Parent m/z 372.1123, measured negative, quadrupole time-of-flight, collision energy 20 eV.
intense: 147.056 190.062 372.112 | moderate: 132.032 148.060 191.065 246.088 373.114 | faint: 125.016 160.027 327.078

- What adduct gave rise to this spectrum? [M-H]-
- Molecular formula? C19H20ClN3O3
- Canonical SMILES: c1cc(Cl)ccc1CC(C)(CO)NC(=O)c1cnn2c(OC)cccc12
